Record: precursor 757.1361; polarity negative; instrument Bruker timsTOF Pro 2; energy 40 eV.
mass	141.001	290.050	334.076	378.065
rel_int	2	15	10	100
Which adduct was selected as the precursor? [2M-H]-
Determine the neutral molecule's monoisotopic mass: 379.0726
Top-ranked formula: C17H17NO7S
Fragment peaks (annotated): 378.065 C17H16NO7S-, 334.076 C16H16NO5S-, 290.050 C14H12NO4S-
Translate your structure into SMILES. O=C(O)C1CN(C(=O)c2occc2CS(=O)(=O)c2ccccc2)CCO1
